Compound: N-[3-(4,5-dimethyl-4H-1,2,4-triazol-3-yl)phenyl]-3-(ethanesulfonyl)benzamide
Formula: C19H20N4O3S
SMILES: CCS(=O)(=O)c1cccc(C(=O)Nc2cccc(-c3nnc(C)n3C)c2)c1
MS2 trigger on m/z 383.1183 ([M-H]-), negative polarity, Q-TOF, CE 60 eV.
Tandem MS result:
INTENSE [> 30 %]: m/z 93.0023 [C2H5O2S-]	289.1103 [C17H13N4O-]
MODERATE [5–30 %]: m/z 63.9631 [O2S-]	157.0403	211.0628	213.0784 [C11H9N4O-]	221.0735	261.1153 [C16H13N4-]
Ion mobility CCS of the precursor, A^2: 200.6
